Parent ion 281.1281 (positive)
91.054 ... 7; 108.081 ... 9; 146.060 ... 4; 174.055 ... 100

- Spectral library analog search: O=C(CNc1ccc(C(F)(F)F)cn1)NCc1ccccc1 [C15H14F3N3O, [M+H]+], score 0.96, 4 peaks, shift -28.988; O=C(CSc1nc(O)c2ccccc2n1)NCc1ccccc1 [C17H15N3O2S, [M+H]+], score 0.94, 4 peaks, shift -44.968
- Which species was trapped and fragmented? [M+H]+
- What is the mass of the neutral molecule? 280.1212
- Which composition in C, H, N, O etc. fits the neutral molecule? C17H16N2O2
- What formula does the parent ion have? C17H17N2O2+
- What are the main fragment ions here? 174.055 C10H8NO2+, 146.060 C9H8NO+, 108.081 C7H10N+, 91.054 C7H7+
- The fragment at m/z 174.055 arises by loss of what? C7H9N
- Which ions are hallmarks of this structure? 91.054 = benzyl/tropylium
- Identify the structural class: Organoheterocyclic compounds > Indoles and derivatives > Indolyl carboxylic acids and derivatives
- Candidate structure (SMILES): O=C(O)C(NCc1ccccc1)c1c[nH]c2ccccc12
- Which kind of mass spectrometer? Orbitrap ID-X
- Energy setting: NCE 20
